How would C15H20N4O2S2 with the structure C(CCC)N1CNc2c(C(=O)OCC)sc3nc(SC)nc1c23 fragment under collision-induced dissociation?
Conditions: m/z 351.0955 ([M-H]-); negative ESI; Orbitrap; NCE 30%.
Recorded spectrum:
220.9946 18 C8H5N4S2-
248.9894 32 C9H5N4OS2-
277.0565 100
279.0725 39
305.0516 95 C13H13N4OS2-
307.0672 22 C13H15N4OS2-
351.0927 45 C15H19N4O2S2-
